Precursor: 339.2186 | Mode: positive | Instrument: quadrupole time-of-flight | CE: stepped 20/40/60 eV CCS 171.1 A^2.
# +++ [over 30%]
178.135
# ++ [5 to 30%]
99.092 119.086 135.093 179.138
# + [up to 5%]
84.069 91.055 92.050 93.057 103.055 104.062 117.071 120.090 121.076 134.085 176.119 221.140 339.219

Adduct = [M+H]+
Formula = C20H26N4O
Smiles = Cc1ccc(C(C)NC(=O)N2CCN(Cc3ccccn3)CC2)cc1
